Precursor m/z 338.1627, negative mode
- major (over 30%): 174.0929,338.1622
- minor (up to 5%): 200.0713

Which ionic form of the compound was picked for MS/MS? [M-H]-
So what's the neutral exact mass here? 339.1695
Elemental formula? C18H21N5O2
Product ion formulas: 174.0929 C11H12NO-
Neutral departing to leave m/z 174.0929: C7H8N4O
What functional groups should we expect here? amide; benzene ring; pyrimidine
Tentative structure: CN(C)c1ncncc1NC(=O)Cc1ccc(NC(=O)C2CC2)cc1
Instrument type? Bruker timsTOF Pro 2
Energy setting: 20 eV
Collision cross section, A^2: 189.8
